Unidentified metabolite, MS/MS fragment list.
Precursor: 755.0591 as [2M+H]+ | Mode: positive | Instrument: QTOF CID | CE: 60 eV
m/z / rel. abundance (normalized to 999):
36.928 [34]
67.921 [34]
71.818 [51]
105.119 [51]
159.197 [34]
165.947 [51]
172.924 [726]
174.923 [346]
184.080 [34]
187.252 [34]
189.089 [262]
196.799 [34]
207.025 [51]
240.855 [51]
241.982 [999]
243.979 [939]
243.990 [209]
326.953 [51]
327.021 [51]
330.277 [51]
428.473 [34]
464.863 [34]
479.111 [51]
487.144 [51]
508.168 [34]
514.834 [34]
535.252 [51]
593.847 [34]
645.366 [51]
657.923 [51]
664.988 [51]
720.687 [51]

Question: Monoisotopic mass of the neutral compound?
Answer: 377.0263
Question: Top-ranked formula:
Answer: C17H16BrNO4
Question: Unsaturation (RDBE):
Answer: 10
Question: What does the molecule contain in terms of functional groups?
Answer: amide; benzene ring; pyrrolidine; furan; aryl bromide
Question: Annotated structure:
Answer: O=C(c1occc1Br)N1CCCC1c1cccc2c1OCCO2
